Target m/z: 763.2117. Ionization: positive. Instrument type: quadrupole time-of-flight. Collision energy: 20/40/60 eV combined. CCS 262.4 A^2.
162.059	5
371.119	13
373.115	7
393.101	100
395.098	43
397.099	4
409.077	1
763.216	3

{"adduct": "[2M+Na]+", "formula": "C17H23ClN2O3S", "smiles": "CS(=O)(=O)N1CCCCC1C(=O)N1CCC(c2ccc(Cl)cc2)C1"}
